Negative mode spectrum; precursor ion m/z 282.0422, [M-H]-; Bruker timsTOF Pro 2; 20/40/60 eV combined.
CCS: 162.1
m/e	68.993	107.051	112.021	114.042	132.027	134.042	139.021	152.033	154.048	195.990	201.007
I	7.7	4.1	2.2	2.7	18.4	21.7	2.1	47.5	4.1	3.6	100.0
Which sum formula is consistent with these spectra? C10H12F3NO3S
What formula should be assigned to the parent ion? C10H11F3NO3S-
Fragment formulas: 201.007 C5H6F3NO2S-; 154.048 C5H7F3NO-; 152.033 C5H5F3NO-; 134.042 C5H6F2NO-; 132.027 C5H4F2NO-
Report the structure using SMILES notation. FC(F)(F)CNC(=O)C(C)S(=O)c1ccoc1C
